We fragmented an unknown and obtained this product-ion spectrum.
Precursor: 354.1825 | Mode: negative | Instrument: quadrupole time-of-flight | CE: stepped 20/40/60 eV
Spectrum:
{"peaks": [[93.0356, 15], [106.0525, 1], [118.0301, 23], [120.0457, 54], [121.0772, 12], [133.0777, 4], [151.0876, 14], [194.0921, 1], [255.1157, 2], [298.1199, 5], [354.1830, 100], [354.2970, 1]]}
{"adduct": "[M-H]-", "neutral_mass": "355.1896", "precursor_ion": "C20H24N3O3-", "formula": "C20H25N3O3", "smiles": "CC1(C)CC(NC(=O)c2c[nH]nc2C2CCOCC2)c2ccccc2O1"}
